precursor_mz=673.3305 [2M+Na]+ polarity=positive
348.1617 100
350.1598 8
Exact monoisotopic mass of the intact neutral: 325.1712. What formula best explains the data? C17H27NO3S. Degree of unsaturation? 5. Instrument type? Bruker timsTOF Pro 2. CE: 40 eV. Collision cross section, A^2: 269.6.
